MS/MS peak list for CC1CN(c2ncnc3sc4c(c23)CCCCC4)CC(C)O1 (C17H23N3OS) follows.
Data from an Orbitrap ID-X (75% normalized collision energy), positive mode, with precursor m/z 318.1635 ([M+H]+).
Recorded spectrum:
abundant, 30-100%: [58.065 [C3H8N+] / 205.079 [C11H13N2S+] / 233.111 / 260.122 [C14H18N3S+] / 318.164 [C17H24N3OS+]]
less abundant, 5-30%: [164.040 [C8H8N2S+] / 177.048 [C9H9N2S+] / 190.043 [C9H8N3S+] / 192.072 [C10H12N2S+] / 202.043 [C10H8N3S+] / 203.064 [C11H11N2S+] / 204.059 [C10H10N3S+] / 216.059 [C11H10N3S+] / 218.075 [C11H12N3S+] / 230.075 [C12H12N3S+] / 232.090 [C12H14N3S+]]
